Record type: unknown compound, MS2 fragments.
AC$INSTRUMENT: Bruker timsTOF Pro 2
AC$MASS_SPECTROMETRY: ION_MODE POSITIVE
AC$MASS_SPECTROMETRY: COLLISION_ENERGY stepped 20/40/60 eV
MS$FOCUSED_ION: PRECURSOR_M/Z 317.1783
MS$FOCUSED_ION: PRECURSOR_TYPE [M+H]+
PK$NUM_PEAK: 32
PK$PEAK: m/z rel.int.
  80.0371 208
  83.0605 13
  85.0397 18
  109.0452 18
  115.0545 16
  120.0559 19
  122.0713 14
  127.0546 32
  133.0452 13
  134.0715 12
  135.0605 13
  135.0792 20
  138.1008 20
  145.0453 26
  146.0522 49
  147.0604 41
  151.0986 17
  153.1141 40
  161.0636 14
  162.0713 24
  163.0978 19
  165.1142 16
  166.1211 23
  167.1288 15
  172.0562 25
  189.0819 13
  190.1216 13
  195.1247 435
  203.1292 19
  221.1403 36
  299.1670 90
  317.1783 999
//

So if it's [M+H]+, the molecule itself is 317.1783 - 1.0073 = 316.1710 Da.
24 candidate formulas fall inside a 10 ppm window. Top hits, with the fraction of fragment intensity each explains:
C14H22F2N4O2 -0.2 ppm, 70%
C17H21FN4O +3.4 ppm, 91%
C12H24N6O2S +9.1 ppm, 72%
Fragment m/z 109.0452 (C7H6F+) is derivable from C17H21FN4O only; C12H24N6O2S lacks the atoms for it.
Preferred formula C17H21FN4O -- +3.4 ppm, RDBE 9, strongest fragment support.
What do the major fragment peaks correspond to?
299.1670 C17H20FN4+, loss of water (H2O)
221.1403 C11H17N4O+, loss of C6H5F
195.1247 C9H15N4O+, loss of C8H7F
147.0604 C10H8F+, loss of C7H14N4O
146.0522 C10H7F+, loss of C7H15N4O
127.0546 C10H7+, loss of C7H15FN4O
We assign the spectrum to 1-(5,6-diethyl-1,2,4-triazin-3-yl)-5-(4-fluorophenyl)pyrrolidin-3-ol, formula C17H21FN4O, SMILES CCc1nnc(N2CC(O)CC2c2ccc(F)cc2)nc1CC.
The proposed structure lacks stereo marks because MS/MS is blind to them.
